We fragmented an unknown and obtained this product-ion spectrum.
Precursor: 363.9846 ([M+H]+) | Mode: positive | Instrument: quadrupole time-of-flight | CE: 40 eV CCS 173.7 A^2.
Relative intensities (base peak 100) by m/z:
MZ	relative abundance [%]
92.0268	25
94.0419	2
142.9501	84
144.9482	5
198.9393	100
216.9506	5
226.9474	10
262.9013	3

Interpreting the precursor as [M+H]+ gives M = 363.9846 - 1.0073, i.e. 362.9773 Da.
Elemental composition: C12H14BrNO5S, -0.8 ppm, RDBE 6.
Working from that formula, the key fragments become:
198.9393 C7H4BrO2+, loss of C5H11NO3S
92.0268 C6H4O+, loss of C6H11BrNO4S
Substructures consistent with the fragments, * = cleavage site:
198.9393 *c1ccc(C(=O)O)c(Br)c1
Compound: CCOC1CN(S(=O)(=O)c2ccc(C(=O)O)c(Br)c2)C1; Formula: C12H14BrNO5S
